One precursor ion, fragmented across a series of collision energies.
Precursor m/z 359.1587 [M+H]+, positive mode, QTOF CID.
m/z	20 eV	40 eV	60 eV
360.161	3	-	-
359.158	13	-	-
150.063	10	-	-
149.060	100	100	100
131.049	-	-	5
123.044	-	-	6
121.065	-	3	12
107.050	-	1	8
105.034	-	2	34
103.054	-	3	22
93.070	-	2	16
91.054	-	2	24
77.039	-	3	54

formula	C17H21F3N2O3
name	N-{1-[(2,3-dihydro-1,4-benzodioxin-5-yl)methyl]-6-(trifluoromethyl)piperidin-3-yl}acetamide
smiles	CC(=O)NC1CCC(C(F)(F)F)N(Cc2cccc3c2OCCO3)C1
